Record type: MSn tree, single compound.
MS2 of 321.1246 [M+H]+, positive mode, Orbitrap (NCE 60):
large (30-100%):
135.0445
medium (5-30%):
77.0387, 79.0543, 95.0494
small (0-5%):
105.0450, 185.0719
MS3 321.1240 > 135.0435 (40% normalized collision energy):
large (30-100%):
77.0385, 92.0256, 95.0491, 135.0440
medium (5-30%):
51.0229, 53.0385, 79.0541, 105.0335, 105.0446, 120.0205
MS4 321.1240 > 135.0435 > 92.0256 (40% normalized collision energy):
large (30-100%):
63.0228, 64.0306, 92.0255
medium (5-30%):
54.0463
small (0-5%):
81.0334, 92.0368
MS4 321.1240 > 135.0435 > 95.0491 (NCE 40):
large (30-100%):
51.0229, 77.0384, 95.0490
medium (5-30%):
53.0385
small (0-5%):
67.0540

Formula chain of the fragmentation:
C19H17N2O3+ -(C11H10N2O)-> C8H7O2+ -(C2H3O)-> C6H4O+
C19H17N2O3+ -(C11H10N2O)-> C8H7O2+ -(C2O)-> C6H7O+
Predicted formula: C19H16N2O3
Annotated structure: COc1ccccc1C(=O)N1CCn2c1cc1ccccc1c2=O
